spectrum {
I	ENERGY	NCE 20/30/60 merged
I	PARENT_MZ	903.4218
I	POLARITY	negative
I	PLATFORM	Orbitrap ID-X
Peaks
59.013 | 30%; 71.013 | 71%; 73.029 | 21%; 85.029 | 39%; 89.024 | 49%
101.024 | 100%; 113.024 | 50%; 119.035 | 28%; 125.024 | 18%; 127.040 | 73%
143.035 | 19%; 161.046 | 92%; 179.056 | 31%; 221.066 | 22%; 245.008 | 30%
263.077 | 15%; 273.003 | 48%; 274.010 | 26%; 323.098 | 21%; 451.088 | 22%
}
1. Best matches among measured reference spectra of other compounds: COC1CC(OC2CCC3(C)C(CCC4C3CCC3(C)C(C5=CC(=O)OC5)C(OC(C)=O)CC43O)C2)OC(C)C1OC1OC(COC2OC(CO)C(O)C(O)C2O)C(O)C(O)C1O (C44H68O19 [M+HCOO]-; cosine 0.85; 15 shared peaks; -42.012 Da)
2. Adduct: [M+HCOO]-
3. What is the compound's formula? C42H66O18
4. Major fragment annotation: 161.046 C6H9O5-, 127.040 C6H7O3-, 113.024 C5H5O3-, 101.024 C4H5O3-, 71.013 C3H3O2-
5. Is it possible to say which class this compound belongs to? Steroids and steroid derivatives / Steroid lactones
6. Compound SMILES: C1(O)C(O)C(COC2OC(CO)C(O)C(O)C2O)OC(OC2C(C)OC(OC3CCC4(C)C(CCC5C4CCC4(C)C(C6=CC(=O)OC6)C(O)CC54O)C3)CC2OC)C1O
